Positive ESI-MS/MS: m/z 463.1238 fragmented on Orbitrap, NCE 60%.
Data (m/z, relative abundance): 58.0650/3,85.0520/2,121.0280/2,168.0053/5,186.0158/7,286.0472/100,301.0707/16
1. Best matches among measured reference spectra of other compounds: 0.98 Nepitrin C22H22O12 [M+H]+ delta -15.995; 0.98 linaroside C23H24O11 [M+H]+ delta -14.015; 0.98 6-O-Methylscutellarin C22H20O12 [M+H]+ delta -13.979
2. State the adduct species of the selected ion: [M+H]+
3. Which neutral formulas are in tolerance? C18H18F4N4O6 (+0.6 ppm), C22H22O11 (+0.7 ppm), C15H24F6O7S (+4.0 ppm), C26H20ClFN2O3 (+4.1 ppm), C15H24FN8O2PS2 (-4.3 ppm); 190 CHNOPSFCl formulas within 5 ppm
4. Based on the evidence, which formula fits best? C22H22O11
5. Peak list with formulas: 301.0707 C16H13O6+; 286.0472 C15H10O6+
6. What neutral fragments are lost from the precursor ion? C6H10O5 (an anhydrohexose) to 301.0707
7. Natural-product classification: Shikimates and Phenylpropanoids > Flavonoids
8. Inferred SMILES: COc1c(OC2OC(CO)C(O)C(O)C2O)cc2oc(-c3ccc(O)cc3)cc(=O)c2c1O
9. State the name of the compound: Homoplantaginin
10. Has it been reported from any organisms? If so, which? Salvia rosmarinus, Scutellaria albida and 10 more
